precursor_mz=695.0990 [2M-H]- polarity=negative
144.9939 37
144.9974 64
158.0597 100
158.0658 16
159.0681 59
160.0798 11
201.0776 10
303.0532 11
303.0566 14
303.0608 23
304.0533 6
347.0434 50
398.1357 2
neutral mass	348.0528
formula	C14H12N4O5S
smiles	Cc1oc(C(=O)O)cc1S(=O)(=O)Nc1ccc(-c2nnc[nH]2)cc1
instrument	Bruker timsTOF Pro 2
collision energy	60 eV
ccs	228.6
